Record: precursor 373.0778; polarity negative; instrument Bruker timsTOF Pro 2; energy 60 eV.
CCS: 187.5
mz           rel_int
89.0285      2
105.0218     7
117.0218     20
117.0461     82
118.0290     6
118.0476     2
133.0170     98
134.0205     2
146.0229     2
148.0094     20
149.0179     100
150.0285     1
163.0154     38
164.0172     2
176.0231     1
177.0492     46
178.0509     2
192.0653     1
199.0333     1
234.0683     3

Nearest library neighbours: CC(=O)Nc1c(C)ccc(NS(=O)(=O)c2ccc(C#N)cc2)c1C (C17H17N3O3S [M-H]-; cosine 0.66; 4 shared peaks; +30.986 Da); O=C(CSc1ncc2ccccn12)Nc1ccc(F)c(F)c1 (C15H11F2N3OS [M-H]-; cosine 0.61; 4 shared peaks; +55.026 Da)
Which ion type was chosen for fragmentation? [M-H]-
Monoisotopic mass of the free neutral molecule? 374.0849
Which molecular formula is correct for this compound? C17H15FN4O3S
Key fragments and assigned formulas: 177.0492 C9H9N2S-; 163.0154 C7H3N2O3-; 149.0179 C7H5N2S-; 117.0461 C7H5N2-
Structure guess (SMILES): CCn1c(SCC(=O)Nc2cc([N+](=O)[O-])ccc2F)nc2ccccc21
